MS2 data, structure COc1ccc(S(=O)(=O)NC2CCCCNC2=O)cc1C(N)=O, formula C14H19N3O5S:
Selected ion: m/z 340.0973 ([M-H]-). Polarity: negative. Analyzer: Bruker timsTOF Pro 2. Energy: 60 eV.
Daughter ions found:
tall [> 30 %] | 107.043, 135.032 [C7H5NO2-]
medium [5–30 %] | 92.027, 108.022, 119.049 [C8H7O-], 127.086 [C6H11N2O-], 141.001 [C6H5O2S-], 150.056 [C8H8NO2-], 155.988, 156.012 [C6H6NO2S-], 171.006, 186.023 [C7H8NO3S-]
CCS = 174.8
